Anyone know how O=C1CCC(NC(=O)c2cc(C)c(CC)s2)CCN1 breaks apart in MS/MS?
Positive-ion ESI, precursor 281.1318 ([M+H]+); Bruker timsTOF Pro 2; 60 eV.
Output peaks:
HIGH, 30-100%: 91.054, 110.019, 138.014, 153.037 | MID, 5-30%: 65.039, 66.047, 77.039, 79.054, 81.070, 84.003, 92.062, 97.011, 109.011, 125.043 | LOW, 0-5%: 68.980, 70.995, 85.011, 94.996
Collision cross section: 170.7
